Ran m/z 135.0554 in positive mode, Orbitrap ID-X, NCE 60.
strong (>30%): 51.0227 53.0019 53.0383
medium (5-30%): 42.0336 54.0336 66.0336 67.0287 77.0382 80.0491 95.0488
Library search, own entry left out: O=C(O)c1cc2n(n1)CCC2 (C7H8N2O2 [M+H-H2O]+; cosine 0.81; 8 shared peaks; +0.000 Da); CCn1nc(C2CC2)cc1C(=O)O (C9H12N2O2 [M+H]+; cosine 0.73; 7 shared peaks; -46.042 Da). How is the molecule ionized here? [M+H-H2O]+. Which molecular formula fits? C7H8N2O2. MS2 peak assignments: 67.0287 C3H3N2+. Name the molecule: 3-cyclopropyl-1H-pyrazole-5-carboxylic acid. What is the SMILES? O=C(O)c1cc(C2CC2)[nH]n1.
